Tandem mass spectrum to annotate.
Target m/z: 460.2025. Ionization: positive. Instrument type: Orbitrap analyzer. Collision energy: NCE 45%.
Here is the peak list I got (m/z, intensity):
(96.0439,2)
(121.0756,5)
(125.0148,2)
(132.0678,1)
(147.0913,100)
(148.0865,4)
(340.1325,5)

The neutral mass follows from [M+H]+ as 460.2025 - 1.0073 = 459.1952 Da.
Mass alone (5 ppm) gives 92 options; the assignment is C25H26ClN7, error +3.1 ppm, RDBE 16.
Sub-formulas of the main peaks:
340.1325 C18H19ClN5+, loss of C7H8N2
148.0865 C8H10N3+, loss of C17H17ClN4
147.0913 C9H11N2+, loss of C16H16ClN5
121.0756 C7H9N2+, loss of C18H18ClN5
These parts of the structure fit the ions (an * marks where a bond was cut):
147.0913 *CCN(CC*)c1ccccn1
Record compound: 1-{2-[(4-CHLOROPHENYL)METHYL]-5H,6H,7H,8H-[1,2,4]TRIAZOLO[3,2-B]QUINAZOLIN-9-YL}-4-(PYRIDIN-2-YL)PIPERAZINE [C25H26ClN7] Clc1ccc(Cc2nc3nc4c(c(N5CCN(c6ccccn6)CC5)n3n2)CCCC4)cc1
